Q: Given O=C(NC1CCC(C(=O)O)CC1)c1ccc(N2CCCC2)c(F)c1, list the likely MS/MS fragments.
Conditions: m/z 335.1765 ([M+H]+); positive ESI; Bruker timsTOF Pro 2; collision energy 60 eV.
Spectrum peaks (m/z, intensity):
164.0873  100.0 (C10H11FN+) | 192.0822  59.6 (C11H11FNO+) | 122.0403  47.3 (C7H5FN+) | 150.0354  31.7 (C8H5FNO+) | 167.0620  18.7 (C8H8FN2O+) | 124.0561  17.4 (C7H7FN+) | 81.0705  16.7 (C6H9+) | 109.0452  12.0 (C7H6F+) | 95.0297  10.8 (C6H4F+) | 116.0507  9.5 | 79.0549  8.4 | 103.0183  8.0 (C7H3O+)
Collision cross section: 186.5
